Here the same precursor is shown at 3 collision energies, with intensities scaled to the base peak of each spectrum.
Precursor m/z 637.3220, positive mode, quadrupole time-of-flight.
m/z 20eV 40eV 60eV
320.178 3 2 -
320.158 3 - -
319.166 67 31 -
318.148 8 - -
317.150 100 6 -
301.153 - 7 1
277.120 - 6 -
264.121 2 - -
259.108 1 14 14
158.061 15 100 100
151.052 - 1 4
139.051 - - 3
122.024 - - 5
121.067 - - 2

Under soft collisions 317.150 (C17H21N2O4+) leads; under hard collisions 158.061 (C10H8NO+) leads.
Adduct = [2M+H]+
Fragments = 319.166 C17H23N2O4+; 317.150 C17H21N2O4+; 259.108 C14H15N2O3+; 158.061 C10H8NO+
Formula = C17H22N2O4
Smiles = CC(C)Oc1cccnc1C(=O)N1CCC2(CC1)CC2C(=O)O
